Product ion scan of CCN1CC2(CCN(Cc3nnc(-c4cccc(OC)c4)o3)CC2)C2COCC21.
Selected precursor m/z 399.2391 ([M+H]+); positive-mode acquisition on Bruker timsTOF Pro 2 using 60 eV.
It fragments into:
77.0389	199
79.0546	330
91.0544	257
94.0652	534
96.0809	243
105.0703	311
108.0815	412
109.0886	380
122.0966	187
134.0967	207
135.0445	242
136.1124	999
Ion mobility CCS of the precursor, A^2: 205.2
